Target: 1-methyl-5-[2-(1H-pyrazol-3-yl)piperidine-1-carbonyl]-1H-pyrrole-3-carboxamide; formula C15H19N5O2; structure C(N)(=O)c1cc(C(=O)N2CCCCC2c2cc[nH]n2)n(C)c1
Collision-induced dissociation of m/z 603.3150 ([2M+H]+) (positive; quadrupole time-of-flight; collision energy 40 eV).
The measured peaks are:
peak_mz	int	label
125.070	24	C6H9N2O+
135.093	22	C8H11N2+
178.098	17	C9H12N3O+
285.136	100	C15H17N4O2+
302.163	18	C15H20N5O2+
